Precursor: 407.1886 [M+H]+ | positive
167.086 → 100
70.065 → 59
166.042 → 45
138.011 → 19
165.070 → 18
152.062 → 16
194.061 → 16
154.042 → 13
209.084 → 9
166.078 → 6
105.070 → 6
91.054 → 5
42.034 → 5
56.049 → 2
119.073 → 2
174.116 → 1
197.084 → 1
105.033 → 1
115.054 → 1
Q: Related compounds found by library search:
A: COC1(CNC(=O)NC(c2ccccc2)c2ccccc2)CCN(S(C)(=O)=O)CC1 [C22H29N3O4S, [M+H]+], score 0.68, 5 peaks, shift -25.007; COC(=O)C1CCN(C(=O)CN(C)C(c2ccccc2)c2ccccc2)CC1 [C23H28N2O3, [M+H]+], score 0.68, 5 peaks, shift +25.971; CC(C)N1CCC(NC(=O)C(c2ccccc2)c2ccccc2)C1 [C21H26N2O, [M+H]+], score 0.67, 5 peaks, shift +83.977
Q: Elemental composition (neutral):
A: C25H27ClN2O
Q: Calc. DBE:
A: 13
Q: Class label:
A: Benzenoids > Benzene and substituted derivatives > Diphenylmethanes
Q: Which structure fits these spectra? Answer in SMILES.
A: OC(CN1CCN(c2cccc(Cl)c2)CC1)C(c1ccccc1)c1ccccc1
Q: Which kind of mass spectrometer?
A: Orbitrap ID-X
Q: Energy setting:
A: NCE 60
